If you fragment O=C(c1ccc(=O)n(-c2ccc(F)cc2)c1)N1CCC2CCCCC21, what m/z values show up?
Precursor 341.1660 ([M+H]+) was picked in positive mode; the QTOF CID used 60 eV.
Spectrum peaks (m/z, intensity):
strong (>30%): 122.0407 133.0452 160.0564 161.0640 164.0513 188.0516 190.0666
medium (5-30%): 95.0299 124.0562 124.1127 148.0563 172.0564 176.0511 190.0307 216.0463 218.0616
